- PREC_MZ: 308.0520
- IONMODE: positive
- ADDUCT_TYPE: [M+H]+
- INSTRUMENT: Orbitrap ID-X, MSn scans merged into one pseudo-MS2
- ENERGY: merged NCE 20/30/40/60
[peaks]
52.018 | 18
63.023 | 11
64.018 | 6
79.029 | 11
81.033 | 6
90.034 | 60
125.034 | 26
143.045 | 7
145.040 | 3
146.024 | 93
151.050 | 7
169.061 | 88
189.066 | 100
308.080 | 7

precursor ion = C13H14N3O2S2+
formula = C13H13N3O2S2
rdbe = 9
groups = thioether, benzene ring, pyrimidine
smiles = O=c1[nH]c2ccccc2c(=O)n1CCSC1=NCCS1
